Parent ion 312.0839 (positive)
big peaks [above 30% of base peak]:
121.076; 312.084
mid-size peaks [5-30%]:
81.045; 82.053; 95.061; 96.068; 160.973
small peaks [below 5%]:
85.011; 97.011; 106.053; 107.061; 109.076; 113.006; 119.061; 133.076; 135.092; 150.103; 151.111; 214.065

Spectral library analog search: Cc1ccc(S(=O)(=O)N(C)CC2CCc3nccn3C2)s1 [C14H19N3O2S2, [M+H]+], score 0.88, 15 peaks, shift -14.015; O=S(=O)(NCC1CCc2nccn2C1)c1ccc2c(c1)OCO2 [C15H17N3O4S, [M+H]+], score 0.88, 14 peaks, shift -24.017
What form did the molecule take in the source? [M+H]+
Neutral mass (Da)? 311.0762
Formula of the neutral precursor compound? C13H17N3O2S2
Note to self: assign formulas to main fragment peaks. 121.076 C7H9N2+, 96.068 C5H8N2+, 95.061 C5H7N2+
Calculate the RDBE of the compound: 7
Which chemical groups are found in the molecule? sulfonamide, thiophene, imidazole
Can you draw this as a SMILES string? Cc1ccc(S(=O)(=O)NCC2CCc3nccn3C2)s1
Instrument: Bruker timsTOF Pro 2
Which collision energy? stepped 20/40/60 eV
CCS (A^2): 167.8
